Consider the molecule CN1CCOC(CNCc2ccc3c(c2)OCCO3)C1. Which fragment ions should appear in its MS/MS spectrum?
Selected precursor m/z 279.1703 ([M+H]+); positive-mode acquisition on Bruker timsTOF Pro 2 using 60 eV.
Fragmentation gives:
<pre>
    77.0394   0.64 = C6H5+
    91.0548   0.15 = C7H7+
    93.0703   0.07 = C7H9+
    103.0552   0.08 = C8H7+
    105.0344   0.33 = C7H5O+
    121.0659   0.20 = C8H9O+
    123.0448   1.00 = C7H7O2+
    131.0501   0.13 = C9H7O+
    149.0608   0.68 = C9H9O2+
</pre>
